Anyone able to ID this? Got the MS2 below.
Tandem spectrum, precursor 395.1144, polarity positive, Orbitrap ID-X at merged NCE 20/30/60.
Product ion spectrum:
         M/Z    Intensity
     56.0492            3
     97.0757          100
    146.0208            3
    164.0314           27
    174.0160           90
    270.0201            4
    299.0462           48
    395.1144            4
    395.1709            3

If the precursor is [M+H]+, then M = 395.1144 - 1.0073 = 394.1071 Da.
Formula: C18H17F3N4OS, -1.0 ppm, RDBE 11 (one of 91 candidates at 5 ppm).
Proposed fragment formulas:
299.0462 C13H10F3N2OS+, loss of C5H8N2
174.0160 C7H3F3NO+, loss of C11H15N3S
97.0757 C5H9N2+, loss of C13H9F3N2OS
Substructures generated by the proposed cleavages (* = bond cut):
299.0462 *C(CNC(=O)c1ccc(C(F)(F)F)nc1)c1ccsc1
174.0160 *C(=O)c1ccc(C(F)(F)F)nc1
97.0757 *n1nc(C)cc1C
In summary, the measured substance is Cc1cc(C)n(C(CNC(=O)c2ccc(C(F)(F)F)nc2)c2ccsc2)n1, of composition C18H17F3N4OS.
